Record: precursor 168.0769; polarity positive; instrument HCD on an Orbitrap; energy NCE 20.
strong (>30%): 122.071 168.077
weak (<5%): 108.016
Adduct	[M+H]+
Neutral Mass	167.0695
Candidate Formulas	C7H9N3O2 (+0.9 ppm)
Formula	C7H9N3O2
Fragments	122.071 C6H8N3+
Smiles	O=C(O)C1CCCn2ncnc21
